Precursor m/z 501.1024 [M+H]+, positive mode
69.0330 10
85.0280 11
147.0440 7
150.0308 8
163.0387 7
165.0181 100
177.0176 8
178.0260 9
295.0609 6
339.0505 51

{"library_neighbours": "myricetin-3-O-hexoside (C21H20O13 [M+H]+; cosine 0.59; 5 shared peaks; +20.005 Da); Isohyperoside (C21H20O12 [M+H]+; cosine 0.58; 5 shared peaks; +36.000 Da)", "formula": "C24H20O12", "fragments": "339.0505 C18H11O7+, 165.0181 C8H5O4+, 85.0280 C4H5O2+", "np_class": "Shikimates and Phenylpropanoids; Coumarins; Simple coumarins", "groups": "phenol, alcohol, glycoside, benzene ring", "smiles": "O=c1ccc2ccc(Oc3cc4cc(O)c(OC5OC(CO)C(O)C(O)C5O)cc4oc3=O)cc2o1", "name": "demethyldaphnoretin-7-O-glucoside", "reported_from": "Daphne oleoides", "instrument": "Orbitrap ID-X", "collision_energy": "NCE 60"}
